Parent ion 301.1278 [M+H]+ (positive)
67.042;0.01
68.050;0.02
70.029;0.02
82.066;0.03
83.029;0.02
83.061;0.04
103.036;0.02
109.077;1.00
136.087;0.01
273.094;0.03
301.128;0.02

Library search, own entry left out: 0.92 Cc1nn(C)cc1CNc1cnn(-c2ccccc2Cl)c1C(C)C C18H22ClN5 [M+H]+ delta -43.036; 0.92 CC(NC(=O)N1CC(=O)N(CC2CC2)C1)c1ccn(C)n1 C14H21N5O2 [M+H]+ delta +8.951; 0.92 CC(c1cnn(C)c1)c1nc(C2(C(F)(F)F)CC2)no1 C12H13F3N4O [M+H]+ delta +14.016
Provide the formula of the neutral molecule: C13H15F3N4O
Assign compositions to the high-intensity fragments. 83.061 C4H7N2+
What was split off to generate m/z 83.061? C9H9F3N2O
Enter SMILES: CC(c1cnn(C)c1)c1nc(C2(C(F)(F)F)CCC2)no1
Which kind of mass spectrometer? Bruker timsTOF Pro 2
Collision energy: 40 eV
CCS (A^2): 171.1
